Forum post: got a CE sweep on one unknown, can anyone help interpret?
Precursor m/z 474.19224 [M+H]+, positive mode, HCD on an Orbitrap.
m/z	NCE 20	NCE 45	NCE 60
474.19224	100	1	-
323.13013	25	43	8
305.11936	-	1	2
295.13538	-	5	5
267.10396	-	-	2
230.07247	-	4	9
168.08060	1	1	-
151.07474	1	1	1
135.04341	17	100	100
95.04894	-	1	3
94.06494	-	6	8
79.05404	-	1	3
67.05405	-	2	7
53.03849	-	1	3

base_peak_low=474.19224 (C26H25FN5O3+); base_peak_high=135.04341 (C8H7O2+)
State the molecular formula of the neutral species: C26H24FN5O3. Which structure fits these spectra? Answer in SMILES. c1(N2CCCC(C(=O)NCc3ccc4c(c3)OCO4)C2)nccn2nc(-c3ccc(F)cc3)cc12. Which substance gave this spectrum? N-[(2H-1,3-BENZODIOXOL-5-YL)METHYL]-1-[2-(4-FLUOROPHENYL)PYRAZOLO[1,5-A]PYRAZIN-4-YL]PIPERIDINE-3-CARBOXAMIDE.
